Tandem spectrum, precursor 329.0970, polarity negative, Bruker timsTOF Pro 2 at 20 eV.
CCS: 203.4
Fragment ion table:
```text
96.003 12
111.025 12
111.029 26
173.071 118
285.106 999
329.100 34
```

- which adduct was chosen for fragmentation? [M-H]-
- So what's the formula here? C17H18N2O3S
- Any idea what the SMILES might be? Cc1sc(C(=O)O)cc1CN1CCNC(=O)C1c1ccccc1
